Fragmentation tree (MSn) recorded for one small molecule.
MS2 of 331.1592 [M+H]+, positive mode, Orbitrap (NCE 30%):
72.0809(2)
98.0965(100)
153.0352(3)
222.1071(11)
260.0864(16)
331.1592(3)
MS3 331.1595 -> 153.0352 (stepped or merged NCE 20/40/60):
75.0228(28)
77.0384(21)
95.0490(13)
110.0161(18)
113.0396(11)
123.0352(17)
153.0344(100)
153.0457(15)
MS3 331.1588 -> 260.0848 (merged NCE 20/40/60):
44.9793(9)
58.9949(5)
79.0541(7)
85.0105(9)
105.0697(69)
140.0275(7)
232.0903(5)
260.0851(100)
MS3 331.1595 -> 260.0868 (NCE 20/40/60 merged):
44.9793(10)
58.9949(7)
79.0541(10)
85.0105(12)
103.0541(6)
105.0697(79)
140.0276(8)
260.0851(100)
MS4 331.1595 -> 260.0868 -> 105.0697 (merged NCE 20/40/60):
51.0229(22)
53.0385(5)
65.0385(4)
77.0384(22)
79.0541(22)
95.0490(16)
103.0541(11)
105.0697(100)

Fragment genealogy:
C17H23N4OS+ -(C11H16NO)-> C6H7N3S+
C17H23N4OS+ -(C4H9N)-> C13H14N3OS+ -(C5H5N3OS)-> C8H9+
Formula	C17H22N4OS
Smiles	c1(C)ccccc1Cc1n[nH]c(SCCN2CCCC2)nc1=O
